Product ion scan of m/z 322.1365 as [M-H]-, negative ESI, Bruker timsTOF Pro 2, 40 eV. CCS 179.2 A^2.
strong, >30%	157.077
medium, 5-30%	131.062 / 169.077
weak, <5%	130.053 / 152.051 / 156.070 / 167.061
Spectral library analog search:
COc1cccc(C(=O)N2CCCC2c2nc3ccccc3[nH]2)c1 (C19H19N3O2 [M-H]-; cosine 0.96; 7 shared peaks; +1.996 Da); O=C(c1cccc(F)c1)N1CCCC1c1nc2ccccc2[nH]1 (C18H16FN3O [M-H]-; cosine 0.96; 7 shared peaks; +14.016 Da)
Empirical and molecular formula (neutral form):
C19H18FN3O
Exercise: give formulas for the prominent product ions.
169.077 C11H9N2-, 167.061 C11H7N2-, 157.077 C10H9N2-, 131.062 C8H7N2-
Proposed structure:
Cc1ccc(C(=O)N2CCCC2c2nc3ccccc3[nH]2)cc1F
Can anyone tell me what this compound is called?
2-[1-(3-fluoro-4-methylbenzoyl)pyrrolidin-2-yl]-1H-1,3-benzodiazole
